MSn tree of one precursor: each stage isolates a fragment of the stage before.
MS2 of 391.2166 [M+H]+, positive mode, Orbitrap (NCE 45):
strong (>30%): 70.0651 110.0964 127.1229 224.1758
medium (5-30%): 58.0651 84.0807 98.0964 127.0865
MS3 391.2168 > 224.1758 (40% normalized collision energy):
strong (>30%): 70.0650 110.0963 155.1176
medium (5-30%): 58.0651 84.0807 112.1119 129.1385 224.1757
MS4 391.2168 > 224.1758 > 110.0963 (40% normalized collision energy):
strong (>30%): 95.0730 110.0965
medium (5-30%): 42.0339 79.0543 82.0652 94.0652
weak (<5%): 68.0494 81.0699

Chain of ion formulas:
C20H31N4O2S+ -(C8H9NOS)-> C12H22N3O+ -(C5H10N2O)-> C7H12N+
MolecularFormula: C20H30N4O2S
Predicted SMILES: O=C(NCC1CCCN(CC(=O)N2CCc3sccc3C2)C1)C1CCCN1
